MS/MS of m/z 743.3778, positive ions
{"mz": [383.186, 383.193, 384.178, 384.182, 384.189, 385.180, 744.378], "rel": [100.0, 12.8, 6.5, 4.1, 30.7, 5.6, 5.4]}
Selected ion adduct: [2M+Na]+. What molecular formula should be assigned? C22H24N4O. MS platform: Bruker timsTOF Pro 2. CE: 20 eV. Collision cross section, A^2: 269.1.
